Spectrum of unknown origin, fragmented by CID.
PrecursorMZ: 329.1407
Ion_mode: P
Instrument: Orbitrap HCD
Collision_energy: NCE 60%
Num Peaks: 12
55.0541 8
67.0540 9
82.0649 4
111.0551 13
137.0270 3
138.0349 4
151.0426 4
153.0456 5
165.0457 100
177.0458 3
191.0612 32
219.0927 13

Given [M+H]+, one obtains M = 329.1407 - 1.0073 = 328.1334 Da.
27 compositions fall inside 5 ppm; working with C17H17FN4O2 (-0.4 ppm; RDBE 11).
Annotated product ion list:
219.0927 C12H12FN2O+, loss of C5H6N2O
191.0612 C10H8FN2O+, loss of C7H10N2O
165.0457 C8H6FN2O+, loss of C9H12N2O
153.0456 C7H6FN2O+, loss of C10H12N2O
138.0349 C7H5FNO+, loss of C10H13N3O
111.0551 C5H7N2O+, loss of C12H11FN2O
82.0649 C5H8N+, loss of C12H10FN3O2
67.0540 C5H7+, loss of C12H11FN4O2
55.0541 C4H7+, loss of C13H11FN4O2
Fragmentation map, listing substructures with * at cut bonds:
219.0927 *CC1CCN(c2nc3ccc(F)cc3o2)C1
191.0612 *CCN(C*)c1nc2ccc(F)cc2o1
153.0456 *N(*)c1nc2ccc(F)cc2o1
138.0349 *c1nc2ccc(F)cc2o1
Compound: 6-fluoro-2-(3-{[(6-methylpyridazin-3-yl)oxy]methyl}pyrrolidin-1-yl)-1,3-benzoxazole. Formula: C17H17FN4O2. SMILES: Cc1ccc(OCC2CCN(c3nc4ccc(F)cc4o3)C2)nn1.
